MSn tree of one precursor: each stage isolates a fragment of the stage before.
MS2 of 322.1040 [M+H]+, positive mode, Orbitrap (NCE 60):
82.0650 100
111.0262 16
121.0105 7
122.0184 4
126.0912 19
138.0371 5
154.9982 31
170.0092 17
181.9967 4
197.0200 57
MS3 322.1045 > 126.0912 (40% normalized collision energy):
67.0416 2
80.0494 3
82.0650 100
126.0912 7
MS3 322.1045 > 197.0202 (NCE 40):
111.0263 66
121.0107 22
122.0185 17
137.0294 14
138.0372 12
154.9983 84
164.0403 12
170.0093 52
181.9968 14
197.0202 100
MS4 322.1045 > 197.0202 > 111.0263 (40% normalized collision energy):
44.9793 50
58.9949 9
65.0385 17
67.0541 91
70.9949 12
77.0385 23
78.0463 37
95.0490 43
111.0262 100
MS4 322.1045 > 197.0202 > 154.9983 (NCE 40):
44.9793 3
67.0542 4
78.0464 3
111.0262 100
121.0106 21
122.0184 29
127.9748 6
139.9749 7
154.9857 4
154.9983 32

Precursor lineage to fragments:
C15H20N3OS2+ -(C8H8N2S2)-> C7H12NO+
C15H20N3OS2+ -(C7H11NO)-> C8H9N2S2+ -(CH2N2)-> C7H7S2+
Top-ranked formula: C15H19N3OS2. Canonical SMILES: C1CNCC1CCC(=O)Nc1nc(-c2ccc(C)s2)cs1.
